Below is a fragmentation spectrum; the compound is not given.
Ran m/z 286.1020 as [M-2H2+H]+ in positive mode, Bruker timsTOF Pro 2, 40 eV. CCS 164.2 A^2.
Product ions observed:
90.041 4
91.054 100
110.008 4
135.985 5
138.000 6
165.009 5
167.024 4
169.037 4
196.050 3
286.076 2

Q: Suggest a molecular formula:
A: C15H19N3OS
Q: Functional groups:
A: alcohol, benzene ring
Q: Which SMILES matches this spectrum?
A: CN(CC(O)C1CC1)c1nnc(Cc2ccccc2)s1
Q: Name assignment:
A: 2-[(5-benzyl-1,3,4-thiadiazol-2-yl)(methyl)amino]-1-cyclopropylethan-1-ol
